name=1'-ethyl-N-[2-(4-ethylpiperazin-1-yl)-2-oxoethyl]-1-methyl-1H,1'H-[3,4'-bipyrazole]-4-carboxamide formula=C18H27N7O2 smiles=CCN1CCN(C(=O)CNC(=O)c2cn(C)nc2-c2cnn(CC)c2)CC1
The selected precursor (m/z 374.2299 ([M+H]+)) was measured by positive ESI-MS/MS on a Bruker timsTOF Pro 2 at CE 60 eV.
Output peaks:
strong (>30%): 203.093 [C10H11N4O+] 175.062 [C8H7N4O+] 148.051 [C7H6N3O+]
medium (5-30%): 134.072 [C7H8N3+] 162.067 [C8H8N3O+] 120.056 [C6H6N3+] 157.051 [C8H5N4+] 115.124 [C6H15N2+] 134.037 [C6H4N3O+]
weak (<5%): 106.040 [C5H4N3+] 119.062 [C7H7N2+]
CCS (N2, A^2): 186.2
